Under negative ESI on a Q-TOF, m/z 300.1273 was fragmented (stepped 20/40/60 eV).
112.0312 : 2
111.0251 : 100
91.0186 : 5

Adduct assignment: [M-H]-. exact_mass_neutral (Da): 301.1339. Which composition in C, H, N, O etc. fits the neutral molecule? C15H16FN5O. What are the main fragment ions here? 111.0251 C6H4FO-; 91.0186 C6H3O-. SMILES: Cc1cc(NCC(C)Oc2cccc(F)c2)n2ncnc2n1.
